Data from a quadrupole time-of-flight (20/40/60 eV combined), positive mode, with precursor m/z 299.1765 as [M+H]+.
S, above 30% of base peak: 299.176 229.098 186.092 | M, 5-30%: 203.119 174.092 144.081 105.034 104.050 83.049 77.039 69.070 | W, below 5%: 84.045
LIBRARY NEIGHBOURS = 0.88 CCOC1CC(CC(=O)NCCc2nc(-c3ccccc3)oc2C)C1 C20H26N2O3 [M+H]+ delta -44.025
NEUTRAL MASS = 298.1681
FORMULA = C18H22N2O2
FRAGMENTS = 229.098 C13H13N2O2+, 203.119 C12H15N2O+, 186.092 C12H12NO+, 105.034 C7H5O+, 83.049 C5H7O+
NAME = 2-cyclopropyl-N-[2-(5-methyl-2-phenyl-1,3-oxazol-4-yl)ethyl]propanamide
SMILES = Cc1oc(-c2ccccc2)nc1CCNC(=O)C(C)C1CC1
